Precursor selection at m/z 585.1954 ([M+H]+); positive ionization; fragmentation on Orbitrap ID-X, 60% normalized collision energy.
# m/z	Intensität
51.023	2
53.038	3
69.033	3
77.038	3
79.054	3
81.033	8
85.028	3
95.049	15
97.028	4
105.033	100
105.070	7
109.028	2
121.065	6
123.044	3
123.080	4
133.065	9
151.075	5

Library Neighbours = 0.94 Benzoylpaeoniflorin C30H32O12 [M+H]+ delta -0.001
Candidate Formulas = C30H32O12 (-2.1 ppm), C30H23F3N8O2 (-2.5 ppm), C21H29ClN10O8 (+3.9 ppm), C21H41ClO14S (-4.2 ppm); 372 CHNOPSFCl formulas within 5 ppm
Formula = C30H32O12
Fragments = 133.065 C9H9O+, 105.033 C7H5O+, 95.049 C6H7O+
Diagnostic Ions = 105.033 = benzoyl; 77.038 = phenyl
Class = Lipids and lipid-like molecules > Prenol lipids
Np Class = Terpenoids; Monoterpenoids; Pinane monoterpenoids
Smiles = CC12CC(O)C3CC1(OC1OC(COC(=O)c4ccccc4)C(O)C(O)C1O)C3(COC(=O)c1ccccc1)C(=O)O2
Name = Benzoylalbiflorin
